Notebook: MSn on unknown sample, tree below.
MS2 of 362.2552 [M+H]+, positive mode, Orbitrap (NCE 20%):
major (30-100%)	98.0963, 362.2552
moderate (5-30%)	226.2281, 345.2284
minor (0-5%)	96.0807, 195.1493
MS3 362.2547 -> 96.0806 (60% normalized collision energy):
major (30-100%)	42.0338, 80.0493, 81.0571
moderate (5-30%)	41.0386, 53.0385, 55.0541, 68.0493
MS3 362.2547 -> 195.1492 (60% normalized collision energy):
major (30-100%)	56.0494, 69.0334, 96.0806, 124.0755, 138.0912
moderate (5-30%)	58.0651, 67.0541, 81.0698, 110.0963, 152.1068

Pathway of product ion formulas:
C19H32N5O2+ -(C13H22N4O2)-> C6H10N+
C19H32N5O2+ -(C8H13N3O)-> C11H19N2O+
- Proposed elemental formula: C19H31N5O2
- SMILES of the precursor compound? CN1CCC(N2CCC(CCNC(=O)c3ccc(C(N)=O)[nH]3)CC2)CC1
